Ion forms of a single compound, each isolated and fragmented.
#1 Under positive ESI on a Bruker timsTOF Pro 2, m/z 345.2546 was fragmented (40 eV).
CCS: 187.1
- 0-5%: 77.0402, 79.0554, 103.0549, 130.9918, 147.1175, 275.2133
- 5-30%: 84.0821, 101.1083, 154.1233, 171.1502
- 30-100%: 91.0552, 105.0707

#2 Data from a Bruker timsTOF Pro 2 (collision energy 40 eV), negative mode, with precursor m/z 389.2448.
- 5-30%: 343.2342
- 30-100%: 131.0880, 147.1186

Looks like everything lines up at 344.2473 from 345.2546 as [M+H]+; 344.2466 from 389.2448 as [M+HCOO]- neutral.
Neutral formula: C21H32N2O2
Major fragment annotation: from the [M+HCOO]- precursor, 147.1186 C11H15-; 131.0880 C10H11-
Translate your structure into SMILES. CCC(C)C(C(=O)NC1CCN(C(=O)C(C)C)CC1)c1ccccc1
